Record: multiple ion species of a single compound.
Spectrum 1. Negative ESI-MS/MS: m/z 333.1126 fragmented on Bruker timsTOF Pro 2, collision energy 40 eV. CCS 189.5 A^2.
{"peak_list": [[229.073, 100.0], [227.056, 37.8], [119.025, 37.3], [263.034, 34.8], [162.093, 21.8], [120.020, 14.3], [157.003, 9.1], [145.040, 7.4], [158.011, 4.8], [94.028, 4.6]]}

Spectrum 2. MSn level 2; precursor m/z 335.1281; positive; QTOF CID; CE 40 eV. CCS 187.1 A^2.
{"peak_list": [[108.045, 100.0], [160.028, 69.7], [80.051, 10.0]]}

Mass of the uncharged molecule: 334.1199 from 333.1126 as [M-H]-, 334.1208 from 335.1281 as [M+H]+.
FORMULA: C16H19ClN4O2
FRAGMENTS: from the [M-H]- precursor, 263.034 C11H8ClN4O2-; 229.073 C11H9N4O2-; 227.056 C11H7N4O2-; 162.093 C10H12NO-; 119.025 C6H3N2O-
SMILES: Cn1ncc(NCc2ccc(OC3CCCC3)nc2)c(Cl)c1=O
